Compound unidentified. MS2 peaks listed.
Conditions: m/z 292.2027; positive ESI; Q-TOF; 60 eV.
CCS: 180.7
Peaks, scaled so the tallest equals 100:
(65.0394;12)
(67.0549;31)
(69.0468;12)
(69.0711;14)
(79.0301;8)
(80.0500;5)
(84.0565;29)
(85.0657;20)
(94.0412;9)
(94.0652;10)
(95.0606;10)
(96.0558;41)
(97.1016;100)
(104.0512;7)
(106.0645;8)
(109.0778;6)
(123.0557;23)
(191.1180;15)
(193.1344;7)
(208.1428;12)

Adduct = [M+H]+
Formula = C16H25N3O2
Smiles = CC1CCCC(C(=O)Nc2cnn(CC3CCCO3)c2)C1
